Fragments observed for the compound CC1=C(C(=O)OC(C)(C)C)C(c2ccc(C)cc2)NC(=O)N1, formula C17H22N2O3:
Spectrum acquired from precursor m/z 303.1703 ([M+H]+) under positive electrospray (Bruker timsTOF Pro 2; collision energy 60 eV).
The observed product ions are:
| m/z | rel. int. |
|---|---|
| 91.0550 | 479 |
| 115.0554 | 999 |
| 117.0711 | 300 |
| 120.0818 | 120 |
| 127.0553 | 105 |
| 128.0630 | 449 |
| 141.0707 | 154 |
| 143.0740 | 197 |
| 145.0661 | 822 |
| 158.0977 | 227 |
| 169.0658 | 91 |
